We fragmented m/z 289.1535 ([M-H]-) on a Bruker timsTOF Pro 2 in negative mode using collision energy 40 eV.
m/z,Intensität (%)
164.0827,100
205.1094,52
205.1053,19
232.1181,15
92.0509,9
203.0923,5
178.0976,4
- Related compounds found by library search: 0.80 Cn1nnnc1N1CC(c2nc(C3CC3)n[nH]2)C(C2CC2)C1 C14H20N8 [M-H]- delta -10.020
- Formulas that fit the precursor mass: C12H18N8O (+1.4 ppm), C11H22N4O5 (+6.1 ppm), C14H24F2N2S (-7.1 ppm), C14H27ClN2S (+8.4 ppm); 14 CHNOPSFCl formulas within 10 ppm
- Which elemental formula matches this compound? C12H18N8O
- Identify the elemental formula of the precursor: C12H17N8O-
- Main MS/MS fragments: 205.1094 C10H13N4O-, 178.0976 C9H12N3O-, 164.0827 C8H10N3O-
- Structure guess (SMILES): c1(N2CCC(c3cc(O)nc(N(C)C)n3)C2)nnnn1C
